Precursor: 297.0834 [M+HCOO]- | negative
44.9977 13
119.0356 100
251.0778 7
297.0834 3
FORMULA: C10H12N4O4
PRECURSOR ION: C11H13N4O6-
FRAGMENTS: 251.0778 C10H11N4O4-; 119.0356 C4H7O4-
NP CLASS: Carbohydrates; Nucleosides
SMILES: OCC1OC(n2cnc3cncnc32)C(O)C1O
NAME: Nebularine
REPORTED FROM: Phellinus igniarius, Streptomyces yokosukanensis, Streptomyces sparsogenes
INSTRUMENT: Orbitrap ID-X
COLLISION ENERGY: NCE 15/20/60 merged
